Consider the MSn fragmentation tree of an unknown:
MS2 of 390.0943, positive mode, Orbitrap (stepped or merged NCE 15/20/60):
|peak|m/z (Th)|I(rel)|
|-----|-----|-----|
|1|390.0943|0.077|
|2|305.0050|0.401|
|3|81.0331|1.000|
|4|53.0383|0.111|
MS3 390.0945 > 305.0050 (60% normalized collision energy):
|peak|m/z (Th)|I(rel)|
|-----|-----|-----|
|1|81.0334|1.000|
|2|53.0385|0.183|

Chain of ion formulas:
C18H20N3O3S2+ -(C5H11N)-> C13H9N2O3S2+
adduct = [M+H]+
formula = C18H19N3O3S2
smiles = O=C(CSc1nc2ccsc2c(=O)n1Cc1ccco1)NC1CCCC1
